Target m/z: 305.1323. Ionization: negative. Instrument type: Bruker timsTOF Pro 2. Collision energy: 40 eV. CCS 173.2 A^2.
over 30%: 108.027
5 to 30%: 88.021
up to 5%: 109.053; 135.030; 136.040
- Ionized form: [M-H]-
- Monoisotopic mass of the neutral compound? 306.1391
- Formulas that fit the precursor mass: C13H20F2N2O4 (+1.5 ppm), C13H23FN2O3S (-5.8 ppm), C12H18N8S (+6.7 ppm), C13H20F6O (-7.4 ppm), C21H19FO (-7.9 ppm); 33 CHNOPSFCl formulas within 10 ppm
- What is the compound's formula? C13H20F2N2O4
- Compound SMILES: CNC(=O)C(F)(F)C1(O)CCN(C(=O)OCC2CC2)CC1
- Identify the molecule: cyclopropylmethyl 4-[difluoro(methylcarbamoyl)methyl]-4-hydroxypiperidine-1-carboxylate
